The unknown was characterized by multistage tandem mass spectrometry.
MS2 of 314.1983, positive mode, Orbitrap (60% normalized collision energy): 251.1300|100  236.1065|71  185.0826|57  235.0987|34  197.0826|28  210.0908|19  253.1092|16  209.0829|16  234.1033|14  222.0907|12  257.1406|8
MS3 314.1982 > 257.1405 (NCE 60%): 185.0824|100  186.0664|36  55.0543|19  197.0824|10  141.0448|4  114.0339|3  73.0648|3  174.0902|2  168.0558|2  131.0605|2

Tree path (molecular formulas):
C17H24N5O+ -(C3H7N)-> C14H17N4O+
Which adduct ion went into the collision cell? [M+H]+. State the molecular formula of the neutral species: C17H23N5O. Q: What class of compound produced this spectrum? Organoheterocyclic compounds > Quinolines and derivatives > Imidazoquinolines. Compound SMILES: CCNCc1nc2c(N)nc3ccccc3c2n1CC(C)(C)O. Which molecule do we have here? Gardiquimod.
